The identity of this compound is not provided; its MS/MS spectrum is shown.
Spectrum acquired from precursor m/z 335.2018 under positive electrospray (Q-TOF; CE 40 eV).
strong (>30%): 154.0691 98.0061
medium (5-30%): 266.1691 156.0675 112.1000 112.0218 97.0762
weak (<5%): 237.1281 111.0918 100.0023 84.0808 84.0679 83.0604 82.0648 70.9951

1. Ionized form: [M+H]+
2. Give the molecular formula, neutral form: C16H26N6S
3. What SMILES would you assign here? CC(C)(C)c1nc(CN2CCN(CCn3cncn3)CC2)cs1
